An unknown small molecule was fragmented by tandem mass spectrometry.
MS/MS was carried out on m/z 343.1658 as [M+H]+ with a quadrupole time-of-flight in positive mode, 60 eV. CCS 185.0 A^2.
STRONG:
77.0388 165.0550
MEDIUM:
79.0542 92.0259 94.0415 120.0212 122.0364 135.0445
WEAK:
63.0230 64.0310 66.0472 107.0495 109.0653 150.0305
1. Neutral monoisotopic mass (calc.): 342.1580
2. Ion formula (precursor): C19H23N2O4+
3. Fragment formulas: 165.0550 C9H9O3+, 120.0212 C7H4O2+, 77.0388 C6H5+
4. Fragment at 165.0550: C9H9O3+
5. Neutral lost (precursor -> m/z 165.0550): C10H14N2O
6. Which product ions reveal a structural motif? 135.0445 = methylenedioxybenzyl or methoxybenzoyl, 77.0388 = phenyl
7. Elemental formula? C19H22N2O4
8. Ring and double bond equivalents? 10
9. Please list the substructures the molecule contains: methoxy, secondary amine, benzene ring, pyridine
10. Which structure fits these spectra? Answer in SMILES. c1c(CNC2CCCOC2c2ccncc2)cc(OC)c2c1OCO2
11. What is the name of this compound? (2R,3S)-N-[(7-methoxy-1,3-dioxaindan-5-yl)methyl]-2-(pyridin-4-yl)oxan-3-amine
